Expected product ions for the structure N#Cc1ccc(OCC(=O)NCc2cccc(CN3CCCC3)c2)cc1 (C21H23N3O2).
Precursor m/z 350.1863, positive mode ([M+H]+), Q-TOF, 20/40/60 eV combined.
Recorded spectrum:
Medium (5-30%): 91.055 [C7H7+]	102.034 [C7H4N+]	104.056	120.081 [C8H10N+]	132.046 [C8H6NO+]	132.081 [C9H10N+]	194.075	204.081 [C15H10N+]	222.092 [C15H12NO+]	234.091 [C16H12NO+]	279.114 [C17H15N2O2+]
Tall (>30%): 350.187 [C21H24N3O2+]
